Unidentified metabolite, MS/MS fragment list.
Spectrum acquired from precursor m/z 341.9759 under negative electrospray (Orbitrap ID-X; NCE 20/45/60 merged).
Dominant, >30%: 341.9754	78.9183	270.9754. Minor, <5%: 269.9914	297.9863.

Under [M-H]-, neutral M equals 341.9759 + 1.0073 = 342.9832 Da.
Allowing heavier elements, C16H10BrNO3 fits at -3.6 ppm (RDBE 12).
The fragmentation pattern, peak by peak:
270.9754 C14H8BrO-, loss of C2HNO2
269.9914 C14H9BrN-, loss of C2O3
78.9183 Br-, loss of C16H9NO3; bromide
Here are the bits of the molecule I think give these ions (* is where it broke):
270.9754 *C(O)=C(*)c1ccc(-c2ccc(Br)cc2)cc1
Identified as O=C1NC(=O)C(c2ccc(-c3ccc(Br)cc3)cc2)=C1O (molecular formula C16H10BrNO3).
